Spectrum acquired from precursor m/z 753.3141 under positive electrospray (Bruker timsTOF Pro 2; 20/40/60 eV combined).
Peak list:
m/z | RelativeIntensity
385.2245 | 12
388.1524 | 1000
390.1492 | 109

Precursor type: [2M+Na]+. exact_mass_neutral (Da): 365.1619. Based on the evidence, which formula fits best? C17H24ClN5O2.
